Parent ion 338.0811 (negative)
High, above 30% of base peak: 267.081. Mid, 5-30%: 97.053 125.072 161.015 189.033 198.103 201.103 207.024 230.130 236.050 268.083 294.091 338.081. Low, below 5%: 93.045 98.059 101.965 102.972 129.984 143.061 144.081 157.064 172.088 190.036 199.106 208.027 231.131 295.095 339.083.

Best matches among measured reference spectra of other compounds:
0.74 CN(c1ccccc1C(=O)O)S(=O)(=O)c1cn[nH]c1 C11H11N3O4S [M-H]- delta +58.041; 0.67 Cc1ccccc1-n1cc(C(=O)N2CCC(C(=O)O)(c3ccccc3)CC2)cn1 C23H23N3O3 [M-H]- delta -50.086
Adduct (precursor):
[M-H]-
Candidate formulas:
C14H17N3O5S (-1.5 ppm), C12H14ClF4N5 (+2.9 ppm), C22H13NO3 (-3.4 ppm), C11H18FN3O6S (-4.9 ppm); 82 CHNOPSFCl formulas within 10 ppm
Which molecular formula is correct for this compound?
C14H17N3O5S
Compound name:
2-[N-methyl-1-(2-methoxyethyl)-1H-pyrazole-4-sulfonamido]benzoic acid
SMILES:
COCCn1cc(S(=O)(=O)N(C)c2ccccc2C(=O)O)cn1
Instrument:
Bruker timsTOF Pro 2
CE:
stepped 20/40/60 eV
CCS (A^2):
180.9
